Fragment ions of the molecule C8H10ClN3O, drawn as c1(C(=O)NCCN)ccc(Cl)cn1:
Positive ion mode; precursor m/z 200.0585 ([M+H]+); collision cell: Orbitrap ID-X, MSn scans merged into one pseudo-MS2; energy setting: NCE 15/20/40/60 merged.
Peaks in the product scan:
#M/Z abundance Ion
200.0588 3 C8H11ClN3O+
183.0323 100 C8H8ClN2O+
182.0483 22 C8H9ClN3+
139.9899 3 C6H3ClNO+
139.0059 52 C6H4ClN2+
130.0055 46
111.9949 9 C5H3ClN+
84.9840 2
76.0182 21 C5H2N+
45.0336 21
44.0496 12 C2H6N+
